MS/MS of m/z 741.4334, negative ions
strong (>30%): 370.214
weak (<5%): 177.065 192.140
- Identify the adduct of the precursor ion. [2M-H]-
- Which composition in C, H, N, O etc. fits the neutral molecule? C21H29N3O3
- Annotate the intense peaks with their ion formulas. 370.214 C21H28N3O3-
- Predicted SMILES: CCc1ccc(C2CCCCCN2C(=O)CCc2c(C)nc(C)[nH]c2=O)o1
- Instrument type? Bruker timsTOF Pro 2
- Energy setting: 40 eV
